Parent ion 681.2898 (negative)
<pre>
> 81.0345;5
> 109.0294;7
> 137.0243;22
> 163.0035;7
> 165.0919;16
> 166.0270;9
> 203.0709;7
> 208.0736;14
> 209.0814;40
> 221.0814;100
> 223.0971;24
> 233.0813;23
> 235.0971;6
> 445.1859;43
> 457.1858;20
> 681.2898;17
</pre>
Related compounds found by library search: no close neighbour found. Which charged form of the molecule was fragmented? [M-H]-. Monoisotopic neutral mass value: 682.2989. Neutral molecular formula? C37H46O12. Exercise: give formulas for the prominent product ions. 445.1859 C24H29O8-; 233.0813 C13H13O4-; 223.0971 C12H15O4-; 221.0814 C12H13O4-; 209.0814 C11H13O4-. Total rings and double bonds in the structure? 15. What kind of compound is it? Phenylpropanoids and polyketides > Diarylheptanoids > Linear diarylheptanoids. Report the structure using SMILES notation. CCCC(=O)c1c(O)c(Cc2c(O)c(Cc3c(O)c(C)c(OC)c(C(=O)CCC)c3O)c(O)c(C(=O)C(C)CC)c2O)c(O)c(C)c1OC. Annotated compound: Agrimol B. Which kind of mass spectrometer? Orbitrap ID-X, MSn scans merged into one pseudo-MS2. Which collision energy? stepped or merged NCE 20/30/40/60.
